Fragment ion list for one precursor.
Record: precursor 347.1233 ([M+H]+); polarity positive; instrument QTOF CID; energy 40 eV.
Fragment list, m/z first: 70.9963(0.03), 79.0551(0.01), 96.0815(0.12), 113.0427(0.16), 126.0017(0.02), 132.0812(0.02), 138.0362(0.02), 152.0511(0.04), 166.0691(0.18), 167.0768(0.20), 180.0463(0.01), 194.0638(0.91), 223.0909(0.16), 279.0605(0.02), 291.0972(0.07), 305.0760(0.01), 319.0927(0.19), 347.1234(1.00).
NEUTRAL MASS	346.1151
PRECURSOR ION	C18H20FN2O2S+
FRAGMENTS	319.0927 C16H16FN2O2S+, 194.0638 C10H12NOS+, 167.0768 C9H13NS+
NEUTRAL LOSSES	C2H4 (ethylene) to 319.0927
FORMULA	C18H19FN2O2S
RDBE	10
GROUPS	amide; benzene ring; thiazole; aryl fluoride
SMILES	Cc1nc(C2CCCC2)sc1C(=O)N1CCOc2ccc(F)cc21
